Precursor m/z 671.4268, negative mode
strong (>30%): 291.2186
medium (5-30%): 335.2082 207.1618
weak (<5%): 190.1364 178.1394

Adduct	[2M-H]-
Neutral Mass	336.2161
Formula	C17H28N4O3
Fragments	335.2082 C17H27N4O3-; 291.2186 C16H27N4O-; 207.1618 C11H19N4-
Groups	carboxylic acid, amide, piperidine
Smiles	CC(C)c1nc(CC2CCN(C(=O)C(C(=O)O)C(C)C)CC2)n[nH]1
Instrument	Bruker timsTOF Pro 2
Collision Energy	20/40/60 eV combined
Ccs	278.2
